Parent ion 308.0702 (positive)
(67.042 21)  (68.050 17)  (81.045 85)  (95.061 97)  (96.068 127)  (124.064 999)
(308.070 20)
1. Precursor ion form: [M+H]+
2. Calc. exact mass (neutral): 307.0627
3. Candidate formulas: C13H13N3O4S (+0.8 ppm), C14H9N7S (-3.6 ppm), C7H18ClN3O6S (+7.9 ppm), C15H11F2NO4 (-8.8 ppm), C13H14ClN5S (-9.5 ppm); 62 CHNOPSFCl formulas within 10 ppm
4. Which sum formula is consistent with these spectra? C13H13N3O4S
5. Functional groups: amide, sulfonamide, benzene ring, pyridine
6. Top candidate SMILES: Cn1cccc(NS(=O)(=O)c2ccc(C(N)=O)cc2)c1=O
7. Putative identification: 4-[(1-methyl-2-oxo-1,2-dihydropyridin-3-yl)sulfamoyl]benzamide
8. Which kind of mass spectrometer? Bruker timsTOF Pro 2
9. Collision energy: stepped 20/40/60 eV
10. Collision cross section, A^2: 167.1
